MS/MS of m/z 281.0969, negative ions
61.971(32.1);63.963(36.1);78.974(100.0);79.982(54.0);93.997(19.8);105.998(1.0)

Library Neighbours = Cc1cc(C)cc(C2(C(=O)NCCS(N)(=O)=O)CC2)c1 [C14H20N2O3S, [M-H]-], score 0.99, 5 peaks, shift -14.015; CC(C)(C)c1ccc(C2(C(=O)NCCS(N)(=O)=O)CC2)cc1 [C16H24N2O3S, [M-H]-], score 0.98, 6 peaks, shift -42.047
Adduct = [M-H]-
Neutral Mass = 282.1038
Formula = C13H18N2O3S
Fragments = 79.982 H2NO2S-; 78.974 HNO2S-; 63.963 O2S-
Rdbe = 6
Smiles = Cc1cccc(C2(C(=O)NCCS(N)(=O)=O)CC2)c1
Instrument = Bruker timsTOF Pro 2
Collision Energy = 60 eV
Ccs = 167.9
